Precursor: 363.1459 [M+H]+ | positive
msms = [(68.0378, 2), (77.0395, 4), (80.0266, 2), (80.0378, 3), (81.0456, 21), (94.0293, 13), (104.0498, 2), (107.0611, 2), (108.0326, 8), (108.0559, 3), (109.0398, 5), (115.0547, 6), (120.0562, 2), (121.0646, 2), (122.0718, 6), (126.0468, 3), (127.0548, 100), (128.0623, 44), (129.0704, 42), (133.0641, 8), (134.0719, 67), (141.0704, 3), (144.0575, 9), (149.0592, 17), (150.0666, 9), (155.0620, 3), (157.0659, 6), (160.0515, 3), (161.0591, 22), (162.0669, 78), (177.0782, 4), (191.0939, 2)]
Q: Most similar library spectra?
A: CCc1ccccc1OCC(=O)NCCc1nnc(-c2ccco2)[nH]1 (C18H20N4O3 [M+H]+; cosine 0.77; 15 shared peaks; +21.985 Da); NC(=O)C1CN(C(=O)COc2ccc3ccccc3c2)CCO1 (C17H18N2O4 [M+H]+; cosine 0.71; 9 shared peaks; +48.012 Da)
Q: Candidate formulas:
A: C20H18N4O3 (+2.0 ppm), C14H25F3O5S (+3.2 ppm), C10H25ClFN6O3P (-3.3 ppm); 98 CHNOPSFCl formulas within 10 ppm
Q: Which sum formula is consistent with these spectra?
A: C20H18N4O3
Q: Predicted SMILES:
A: O=C(COc1ccc2ccccc2c1)NCCc1nnc(-c2ccco2)[nH]1
Q: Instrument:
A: Bruker timsTOF Pro 2
Q: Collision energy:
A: 60 eV
Q: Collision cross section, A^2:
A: 183.4
